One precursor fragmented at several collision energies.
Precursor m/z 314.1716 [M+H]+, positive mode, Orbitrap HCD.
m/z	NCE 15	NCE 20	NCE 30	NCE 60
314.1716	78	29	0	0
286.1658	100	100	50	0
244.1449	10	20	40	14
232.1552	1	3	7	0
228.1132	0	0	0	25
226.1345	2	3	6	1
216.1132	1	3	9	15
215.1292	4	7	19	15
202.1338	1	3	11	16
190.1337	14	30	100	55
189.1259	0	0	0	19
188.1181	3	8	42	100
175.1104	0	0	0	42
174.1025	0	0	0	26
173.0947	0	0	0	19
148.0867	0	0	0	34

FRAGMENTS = 244.1449 C14H18N3O+; 228.1132 C13H14N3O+; 216.1132 C12H14N3O+; 202.1338 C12H16N3+; 190.1337 C11H16N3+; 189.1259 C11H15N3+; 188.1181 C11H14N3+; 175.1104 C10H13N3+
FORMULA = C15H19N7O
SMILES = CC(C)c1nc2cc(NC(=O)CCn3cnnn3)ccc2n1C
